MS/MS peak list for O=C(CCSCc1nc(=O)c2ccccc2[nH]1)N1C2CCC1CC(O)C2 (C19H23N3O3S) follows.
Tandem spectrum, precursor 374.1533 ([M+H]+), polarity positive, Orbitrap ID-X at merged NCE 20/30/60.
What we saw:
mass = 182.1175, intensity = 999, label = C10H16NO2+
mass = 193.0430, intensity = 816, label = C9H9N2OS+
mass = 374.1531, intensity = 400, label = C19H24N3O3S+
mass = 68.0492, intensity = 281, label = C4H6N+
mass = 247.0538, intensity = 201, label = C12H11N2O2S+
mass = 93.0696, intensity = 188, label = C7H9+
mass = 177.0657, intensity = 146
mass = 214.0897, intensity = 146, label = C10H16NO2S+
mass = 128.1069, intensity = 134, label = C7H14NO+
mass = 160.0629, intensity = 81, label = C9H8N2O+
mass = 55.0177, intensity = 79, label = C3H3O+
mass = 126.0910, intensity = 69, label = C7H12NO+
mass = 129.0444, intensity = 61, label = C8H5N2+
mass = 72.0441, intensity = 60, label = C3H6NO+
mass = 91.0539, intensity = 50, label = C7H7+
mass = 84.0805, intensity = 45, label = C5H10N+
mass = 159.0551, intensity = 31, label = C9H7N2O+
mass = 104.0161, intensity = 31, label = C3H6NOS+
mass = 164.1069, intensity = 27, label = C10H14NO+
mass = 67.0539, intensity = 26, label = C5H7+
